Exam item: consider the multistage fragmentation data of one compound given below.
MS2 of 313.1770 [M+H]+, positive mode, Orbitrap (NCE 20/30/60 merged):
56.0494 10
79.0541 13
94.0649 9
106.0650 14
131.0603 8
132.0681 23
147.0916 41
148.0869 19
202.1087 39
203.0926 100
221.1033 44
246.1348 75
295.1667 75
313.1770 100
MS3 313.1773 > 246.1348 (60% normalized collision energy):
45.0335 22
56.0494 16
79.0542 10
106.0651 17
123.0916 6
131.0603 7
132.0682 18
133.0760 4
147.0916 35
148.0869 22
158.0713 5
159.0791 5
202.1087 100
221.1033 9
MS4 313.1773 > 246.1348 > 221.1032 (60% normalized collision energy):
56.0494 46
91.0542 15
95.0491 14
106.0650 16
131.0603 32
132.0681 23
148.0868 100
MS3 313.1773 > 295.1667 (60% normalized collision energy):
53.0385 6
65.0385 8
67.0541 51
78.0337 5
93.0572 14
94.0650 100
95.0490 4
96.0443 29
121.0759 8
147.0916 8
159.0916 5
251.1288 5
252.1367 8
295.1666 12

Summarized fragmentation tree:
C16H21N6O+ -(C4H5N)-> C12H16N5O+
C16H21N6O+ -(H2O)-> C16H19N6+
- Formula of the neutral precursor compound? C16H20N6O
- Output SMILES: Cc1nn(C)c(C)c1-c1cc(C(=O)NCCn2cccc2)[nH]n1
